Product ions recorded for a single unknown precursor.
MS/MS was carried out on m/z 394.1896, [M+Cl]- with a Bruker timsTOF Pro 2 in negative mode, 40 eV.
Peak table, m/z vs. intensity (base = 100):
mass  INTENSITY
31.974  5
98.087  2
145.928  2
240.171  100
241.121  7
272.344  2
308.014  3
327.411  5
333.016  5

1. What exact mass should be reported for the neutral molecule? 359.2209
2. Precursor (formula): C20H29ClN3O3-
3. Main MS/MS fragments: 240.171 C12H22N3O2-
4. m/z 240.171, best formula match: C12H22N3O2-
5. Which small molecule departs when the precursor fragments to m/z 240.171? C8H7ClO
6. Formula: C20H29N3O3
7. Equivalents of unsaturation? 8
8. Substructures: amide, benzene ring, pyrrolidine
9. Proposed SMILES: CC(C)(C)C(=O)NCCNC(=O)C1CCCN1C(=O)Cc1ccccc1
